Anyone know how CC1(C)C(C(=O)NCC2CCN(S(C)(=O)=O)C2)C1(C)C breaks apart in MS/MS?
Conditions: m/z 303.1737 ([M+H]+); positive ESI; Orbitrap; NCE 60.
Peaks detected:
>30%: 55.0540 / 57.0697 / 125.0958 / 97.1009
5-30%: 69.0696 / 83.0853
<5%: 69.0332 / 41.0385 / 84.0805 / 137.0116
